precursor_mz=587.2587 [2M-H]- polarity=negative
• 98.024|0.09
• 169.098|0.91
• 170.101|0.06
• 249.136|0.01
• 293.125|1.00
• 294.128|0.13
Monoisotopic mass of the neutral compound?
294.1328
Molecular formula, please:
C13H18N4O4
Equivalents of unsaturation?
7
Enter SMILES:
CC(C)N1CC(C(=O)Nc2ccn(CC(=O)O)n2)CC1=O
Instrument:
Bruker timsTOF Pro 2
CE:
stepped 20/40/60 eV
CCS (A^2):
238.3
